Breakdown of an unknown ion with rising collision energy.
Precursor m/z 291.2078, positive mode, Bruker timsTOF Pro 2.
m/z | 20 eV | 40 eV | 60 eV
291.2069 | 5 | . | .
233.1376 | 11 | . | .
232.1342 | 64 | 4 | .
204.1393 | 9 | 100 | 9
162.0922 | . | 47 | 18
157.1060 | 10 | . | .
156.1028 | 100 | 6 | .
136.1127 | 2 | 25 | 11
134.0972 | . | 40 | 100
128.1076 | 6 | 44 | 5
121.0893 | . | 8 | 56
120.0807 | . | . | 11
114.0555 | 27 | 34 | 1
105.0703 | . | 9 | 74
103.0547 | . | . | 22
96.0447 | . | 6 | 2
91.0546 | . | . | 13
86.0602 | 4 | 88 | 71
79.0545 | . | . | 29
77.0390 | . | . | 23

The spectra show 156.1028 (C8H14NO2+) as the strongest signal at low energy, with 134.0972 (C9H12N+) taking its place at high energy.
Adduct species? [M+H]+. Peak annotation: 232.1342 C14H18NO2+, 204.1393 C13H18NO+, 162.0922 C10H12NO+, 156.1028 C8H14NO2+, 136.1127 C9H14N+, 134.0972 C9H12N+, 128.1076 C7H14NO+, 121.0893 C8H11N+. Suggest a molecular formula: C17H26N2O2. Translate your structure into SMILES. Cc1cc(C)cc(N(C)C(=O)CCCC(=O)NC(C)C)c1.
